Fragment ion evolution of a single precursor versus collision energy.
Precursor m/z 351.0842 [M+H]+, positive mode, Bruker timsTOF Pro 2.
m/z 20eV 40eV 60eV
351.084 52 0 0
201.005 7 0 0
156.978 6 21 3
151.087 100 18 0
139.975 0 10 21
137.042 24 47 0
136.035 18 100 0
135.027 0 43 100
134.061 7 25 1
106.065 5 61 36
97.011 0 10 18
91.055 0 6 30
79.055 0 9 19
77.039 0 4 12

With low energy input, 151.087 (C8H11N2O+) is the prominent product ion; with high energy input, 135.027 (C8H7S+) is.
{"formula": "C16H18N2O3S2", "smiles": "CCc1cccc(C(=O)NC2CC(C)S(=O)(=O)c3sccc32)n1"}
